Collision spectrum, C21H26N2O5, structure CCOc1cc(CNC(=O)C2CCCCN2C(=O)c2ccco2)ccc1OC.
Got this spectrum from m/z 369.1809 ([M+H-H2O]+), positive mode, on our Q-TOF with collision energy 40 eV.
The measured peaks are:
mass_to_charge 77.038, int 5.0, id C6H5+; mass_to_charge 93.030, int 5.8; mass_to_charge 107.048, int 4.0, id C7H7O+; mass_to_charge 135.045, int 100.0, id C8H7O2+; mass_to_charge 136.039, int 4.2, id C7H6NO2+
